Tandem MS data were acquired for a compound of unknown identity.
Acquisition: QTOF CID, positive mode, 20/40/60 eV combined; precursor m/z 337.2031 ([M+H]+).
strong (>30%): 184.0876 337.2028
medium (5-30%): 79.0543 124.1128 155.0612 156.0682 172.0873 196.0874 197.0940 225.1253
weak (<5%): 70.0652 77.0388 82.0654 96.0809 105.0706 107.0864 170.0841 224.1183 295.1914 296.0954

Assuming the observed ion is [M+H]+, M is 337.2031 - 1.0073 = 336.1958 Da.
The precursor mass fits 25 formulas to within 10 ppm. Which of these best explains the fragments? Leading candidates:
C20H24N4O +2.4 ppm, 99%
C18H29N2O2P -2.5 ppm, 75%
C10H22F2N10O +3.6 ppm, 79%
C12H28N6O3S +4.4 ppm, 75%
C13H21FN10 +7.0 ppm, 91%
Taking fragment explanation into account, C20H24N4O ranks highest (+2.4 ppm; RDBE 11).
Identify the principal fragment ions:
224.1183 C14H14N3+, loss of C6H11NO
196.0874 C12H10N3+, loss of C8H15NO
184.0876 C11H10N3+, loss of C9H15NO
172.0873 C10H10N3+, loss of C10H15NO
156.0682 C10H8N2+, loss of C10H17N2O
155.0612 C10H7N2+, loss of C10H18N2O
124.1128 C8H14N+, loss of C12H11N3O
105.0706 C8H9+, loss of C12H16N4O
79.0543 C6H7+, loss of C14H18N4O
Hence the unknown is CC(=O)N1CCCC1C1CCCN1c1ccnc(-c2ccccc2)n1, corresponding to C20H24N4O.
